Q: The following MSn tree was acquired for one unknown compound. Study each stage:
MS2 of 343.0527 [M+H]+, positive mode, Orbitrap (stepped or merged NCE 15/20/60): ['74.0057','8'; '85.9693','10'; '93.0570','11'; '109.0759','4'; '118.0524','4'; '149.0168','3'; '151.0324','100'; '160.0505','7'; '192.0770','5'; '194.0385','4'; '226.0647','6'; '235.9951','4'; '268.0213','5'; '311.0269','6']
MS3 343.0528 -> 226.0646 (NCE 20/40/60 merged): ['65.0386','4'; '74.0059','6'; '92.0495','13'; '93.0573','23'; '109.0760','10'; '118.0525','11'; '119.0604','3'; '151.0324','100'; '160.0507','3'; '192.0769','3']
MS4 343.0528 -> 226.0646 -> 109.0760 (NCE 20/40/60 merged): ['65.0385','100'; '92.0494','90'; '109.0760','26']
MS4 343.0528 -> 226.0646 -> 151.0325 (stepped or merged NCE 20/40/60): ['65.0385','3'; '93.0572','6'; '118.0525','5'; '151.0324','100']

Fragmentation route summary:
C12H15N4O4S2+ -(C3H3NO2S)-> C9H12N3O2S+ -(C3H3NO2S)-> C6H9N2+
C12H15N4O4S2+ -(C3H3NO2S)-> C9H12N3O2S+ -(C2H5NO2)-> C7H7N2S+
1. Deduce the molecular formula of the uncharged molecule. C12H14N4O4S2
2. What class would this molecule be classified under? Benzene and substituted derivatives
3. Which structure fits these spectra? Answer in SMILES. COC(=O)N=C(S)Nc1ccccc1NC(S)=NC(=O)OC
